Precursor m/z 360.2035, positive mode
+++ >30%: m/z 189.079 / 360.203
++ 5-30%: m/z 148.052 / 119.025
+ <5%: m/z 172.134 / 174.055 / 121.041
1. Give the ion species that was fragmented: [M+H]+
2. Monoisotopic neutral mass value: 359.1957
3. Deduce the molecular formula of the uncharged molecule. C18H25N5O3
4. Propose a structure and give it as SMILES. Cc1nn(C)c2ncc(NC(=O)N3CC(C)OC4(CCOCC4)C3)cc12
5. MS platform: Bruker timsTOF Pro 2
6. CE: stepped 20/40/60 eV
7. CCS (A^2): 196.7
